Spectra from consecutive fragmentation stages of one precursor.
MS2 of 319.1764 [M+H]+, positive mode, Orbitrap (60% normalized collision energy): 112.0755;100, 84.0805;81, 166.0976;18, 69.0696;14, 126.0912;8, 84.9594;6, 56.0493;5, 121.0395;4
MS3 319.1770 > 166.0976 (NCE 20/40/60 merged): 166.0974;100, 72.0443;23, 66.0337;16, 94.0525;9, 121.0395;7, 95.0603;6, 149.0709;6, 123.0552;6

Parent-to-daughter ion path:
C16H23N4O3+ -(C8H11NO2)-> C8H12N3O+
{"formula": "C16H22N4O3", "smiles": "C1CCN(C(C)=O)CC1C(=O)Nc1cc(C(=O)N(C)C)ccn1"}
